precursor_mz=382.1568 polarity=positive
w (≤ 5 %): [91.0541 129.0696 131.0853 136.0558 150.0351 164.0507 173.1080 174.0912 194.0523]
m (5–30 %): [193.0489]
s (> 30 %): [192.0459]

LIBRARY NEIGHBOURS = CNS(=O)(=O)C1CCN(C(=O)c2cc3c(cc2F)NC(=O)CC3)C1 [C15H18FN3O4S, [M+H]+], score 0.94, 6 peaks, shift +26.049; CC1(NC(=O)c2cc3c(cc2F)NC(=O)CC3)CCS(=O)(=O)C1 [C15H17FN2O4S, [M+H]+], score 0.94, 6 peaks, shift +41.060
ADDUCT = [M+H]+
NEUTRAL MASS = 381.1489
CANDIDATE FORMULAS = C21H20FN3O3 (+1.7 ppm), C19H22F3N3S (+2.3 ppm), C15H28ClF4NOS (-5.5 ppm), C21H23ClF3N (+6.3 ppm), C13H21F2N5O6 (+9.3 ppm); 99 CHNOPSFCl formulas within 10 ppm
FORMULA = C21H20FN3O3
FRAGMENTS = 192.0459 C10H7FNO2+; 174.0912 C11H12NO+; 164.0507 C9H7FNO+
SMILES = O=C1CCc2cc(C(=O)NC3CCC(=O)NC3c3ccccc3)c(F)cc2N1
INSTRUMENT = Bruker timsTOF Pro 2
COLLISION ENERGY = 40 eV
CCS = 199.4
